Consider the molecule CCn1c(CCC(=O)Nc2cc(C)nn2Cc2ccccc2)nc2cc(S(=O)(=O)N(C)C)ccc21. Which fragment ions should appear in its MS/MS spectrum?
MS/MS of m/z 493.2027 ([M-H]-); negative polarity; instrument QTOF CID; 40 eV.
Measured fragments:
moderate [5-30%]: 95.049 / 186.104 [C11H12N3-] / 198.080 / 224.050 / 277.053 / 278.098 / 306.093 / 396.139 / 465.172 [C23H25N6O3S-]
intense [>30%]: 278.062 / 385.192 / 493.203 [C25H29N6O3S-]
